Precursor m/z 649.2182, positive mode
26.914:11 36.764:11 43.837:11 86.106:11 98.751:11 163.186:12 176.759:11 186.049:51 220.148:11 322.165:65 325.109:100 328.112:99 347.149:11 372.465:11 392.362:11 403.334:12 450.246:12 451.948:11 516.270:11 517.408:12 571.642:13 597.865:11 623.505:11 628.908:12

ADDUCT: [2M+H]+
NEUTRAL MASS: 324.1041
FORMULA: C16H18ClFN2O2
PRECURSOR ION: C32H37Cl2F2N4O4+
RDBE: 8
INSTRUMENT: Bruker timsTOF Pro 2
COLLISION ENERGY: 20/40/60 eV combined
CCS: 247.4
